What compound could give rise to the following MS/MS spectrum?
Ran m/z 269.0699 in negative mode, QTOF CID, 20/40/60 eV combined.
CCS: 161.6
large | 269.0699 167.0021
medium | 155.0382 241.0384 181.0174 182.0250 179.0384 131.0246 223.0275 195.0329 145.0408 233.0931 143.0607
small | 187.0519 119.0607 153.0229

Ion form [M-H]-; neutral M computed as 269.0699 + 1.0073 = 270.0772.
Formula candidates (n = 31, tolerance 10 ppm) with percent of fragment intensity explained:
C12H15ClN2O3 +0.2 ppm, 79%
C9H18O7S -0.5 ppm, 75%
C6H16ClN6O2P +4.0 ppm, 64%
For C12H15ClN2O3, m/z 145.0408 corresponds to C8H5N2O-; C9H18O7S offers no such fragment.
Best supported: C12H15ClN2O3, mass error +0.2 ppm, RDBE 6.
How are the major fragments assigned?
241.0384 C10H10ClN2O3-, loss of ethylene (C2H4)
223.0275 C10H8ClN2O2-, loss of ethanol (C2H6O)
181.0174 C8H6ClN2O-, loss of C4H8O2
179.0384 C9H8ClN2-, loss of C3H6O3
167.0021 C7H4ClN2O-, loss of C5H10O2
155.0382 C7H8ClN2-, loss of C5H6O3
131.0246 C7H3N2O-, loss of C5H11ClO2
For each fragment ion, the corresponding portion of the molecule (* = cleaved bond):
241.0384 *OC(=O)CNc1cc(NC(C)=O)ccc1Cl
223.0275 *C(=O)CNc1cc(NC(C)=O)ccc1Cl
181.0174 *Nc1cc(NC(C)=O)ccc1Cl
167.0021 *Nc1cc(NC(*)=O)ccc1Cl
Conclusion: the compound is O=C(C)Nc1ccc(Cl)c(NCC(=O)OCC)c1, formula C12H15ClN2O3.
